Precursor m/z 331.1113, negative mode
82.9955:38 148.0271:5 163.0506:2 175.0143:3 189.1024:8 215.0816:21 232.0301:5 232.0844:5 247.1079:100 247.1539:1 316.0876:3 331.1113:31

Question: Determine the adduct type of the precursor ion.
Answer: [M-H]-
Question: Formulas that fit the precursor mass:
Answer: C10H14F6N6 (+0.5 ppm), C16H22ClFO4 (-1.5 ppm), C17H20N2O3S (-2.7 ppm), C7H16ClF3N10 (-4.3 ppm); 38 CHNOPSFCl formulas within 5 ppm
Question: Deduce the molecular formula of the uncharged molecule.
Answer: C17H20N2O3S
Question: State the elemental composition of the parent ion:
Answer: C17H19N2O3S-
Question: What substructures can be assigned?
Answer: amide, methoxy, benzene ring, thiophene
Question: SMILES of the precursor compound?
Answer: c1ccc(C(=O)Nc2ccc(NC(=O)CCCC)c(OC)c2)s1
Question: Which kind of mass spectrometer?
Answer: Orbitrap ID-X
Question: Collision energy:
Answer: NCE 30%
